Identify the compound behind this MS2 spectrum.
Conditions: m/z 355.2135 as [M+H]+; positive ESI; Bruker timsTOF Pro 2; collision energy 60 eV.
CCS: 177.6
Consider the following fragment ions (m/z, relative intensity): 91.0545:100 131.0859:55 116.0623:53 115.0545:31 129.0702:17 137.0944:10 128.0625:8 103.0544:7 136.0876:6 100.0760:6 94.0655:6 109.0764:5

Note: [M+H]+ assumed; M = 355.2135 - 1.0073 = 354.2062 Da.
41 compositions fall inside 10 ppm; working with C20H26N4O2 (+1.8 ppm; RDBE 10).
Assigned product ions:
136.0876 C7H10N3+, loss of C13H17NO2
131.0859 C10H11+, loss of C10H16N4O2
129.0702 C10H9+, loss of C10H18N4O2
128.0625 C10H8+, loss of C10H19N4O2
116.0623 C9H8+, loss of C11H19N4O2
115.0545 C9H7+, loss of C11H20N4O2
103.0544 C8H7+, loss of C12H20N4O2
100.0760 C5H10NO+, loss of C15H17N3O; methylene-morpholinium
91.0545 C7H7+, loss of C13H20N4O2; benzyl/tropylium
Substructures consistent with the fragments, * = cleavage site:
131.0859 *Cc1ccc(C2CC2)cc1
129.0702 *Cc1ccc(C2CC2)cc1
116.0623 *c1ccc(C2CC2)cc1
115.0545 *c1ccc(C2CC2)cc1
Formula C20H26N4O2 - structure Cn1cc(C2(C)CN(C(=O)NCc3ccc(C4CC4)cc3)CCO2)cn1.
